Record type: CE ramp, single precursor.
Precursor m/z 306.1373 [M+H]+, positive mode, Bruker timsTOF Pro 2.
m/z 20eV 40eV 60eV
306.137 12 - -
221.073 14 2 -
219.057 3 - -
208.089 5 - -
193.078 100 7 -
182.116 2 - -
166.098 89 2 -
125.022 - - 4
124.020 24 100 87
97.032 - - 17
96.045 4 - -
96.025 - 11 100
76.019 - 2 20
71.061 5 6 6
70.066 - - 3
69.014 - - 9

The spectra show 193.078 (C10H10FN2O+) as the strongest signal at low energy, with 96.025 (C5H3FN+) taking its place at high energy.
{"fragments": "193.078 C10H10FN2O+; 124.020 C6H3FNO+; 96.025 C5H3FN+", "formula": "C14H16FN5O2", "smiles": "CN(C)c1noc(C2CCCN2C(=O)c2ccncc2F)n1"}
